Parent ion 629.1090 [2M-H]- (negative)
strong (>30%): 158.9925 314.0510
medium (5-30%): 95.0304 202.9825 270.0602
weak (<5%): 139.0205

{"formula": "C13H14FNO5S", "fragments": "314.0510 C13H13FNO5S-, 270.0602 C12H13FNO3S-, 202.9825 C7H4FO4S-, 158.9925 C6H4FO2S-, 95.0304 C6H4F-", "rdbe": "7", "groups": "carboxylic acid, alcohol, sulfonamide, benzene ring, aryl fluoride", "smiles": "c1c(C(=O)O)ccc(S(=O)(=O)N2CC(O)(C3CC3)C2)c1F", "instrument": "Bruker timsTOF Pro 2", "collision_energy": "40 eV", "ccs": "227.8"}
